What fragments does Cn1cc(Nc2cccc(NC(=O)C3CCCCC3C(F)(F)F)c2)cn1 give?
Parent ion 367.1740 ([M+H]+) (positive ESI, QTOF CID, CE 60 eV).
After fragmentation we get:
	80.050  37
	91.055  36
	109.045  60
	111.061  99
	119.061  19
	131.065  90
	133.076  18
	145.077  100
	146.074  49
	147.079  33
	158.072  27
	160.087  30
	172.087  33
	173.085  62
Collision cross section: 189.3
